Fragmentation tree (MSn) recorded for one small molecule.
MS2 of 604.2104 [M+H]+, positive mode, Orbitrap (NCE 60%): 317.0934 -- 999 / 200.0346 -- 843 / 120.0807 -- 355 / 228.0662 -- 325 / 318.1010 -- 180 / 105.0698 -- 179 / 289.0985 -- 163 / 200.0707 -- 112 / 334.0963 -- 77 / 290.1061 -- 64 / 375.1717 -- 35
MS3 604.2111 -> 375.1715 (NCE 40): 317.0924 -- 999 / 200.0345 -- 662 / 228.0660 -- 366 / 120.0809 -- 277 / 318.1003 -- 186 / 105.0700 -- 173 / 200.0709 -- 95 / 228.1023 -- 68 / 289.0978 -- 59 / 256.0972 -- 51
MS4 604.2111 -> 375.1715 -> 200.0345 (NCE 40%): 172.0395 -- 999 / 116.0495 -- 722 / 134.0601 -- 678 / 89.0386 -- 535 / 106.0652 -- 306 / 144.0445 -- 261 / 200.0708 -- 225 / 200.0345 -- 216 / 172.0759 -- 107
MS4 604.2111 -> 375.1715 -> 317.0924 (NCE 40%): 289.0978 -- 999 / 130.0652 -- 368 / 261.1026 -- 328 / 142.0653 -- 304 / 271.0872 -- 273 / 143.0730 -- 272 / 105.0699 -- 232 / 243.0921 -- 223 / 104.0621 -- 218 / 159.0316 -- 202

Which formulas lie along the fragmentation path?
C32H34N3O7S+ -(C9H11NO4S)-> C23H23N2O3+ -(C4H10)-> C19H13N2O3+
Which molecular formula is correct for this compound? C32H33N3O7S. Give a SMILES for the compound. CCOc1c2c(c(OCC)c3ncccc13)CN(c1ccc(CS(=O)(=O)NC(=O)Cc3ccccc3OC)cc1C)C2=O.
